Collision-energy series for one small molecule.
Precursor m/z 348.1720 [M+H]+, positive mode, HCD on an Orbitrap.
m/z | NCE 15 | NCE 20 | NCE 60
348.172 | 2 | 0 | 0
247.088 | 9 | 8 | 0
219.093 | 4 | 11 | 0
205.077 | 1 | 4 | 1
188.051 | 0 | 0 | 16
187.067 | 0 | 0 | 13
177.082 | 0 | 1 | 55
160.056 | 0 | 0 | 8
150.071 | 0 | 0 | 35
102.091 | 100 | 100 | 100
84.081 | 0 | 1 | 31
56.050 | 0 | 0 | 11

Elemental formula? C18H22FN3O3
Elucidated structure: CC(=O)NC(Cc1c[nH]c2cc(F)ccc12)C(=O)N1CCC(CO)C1
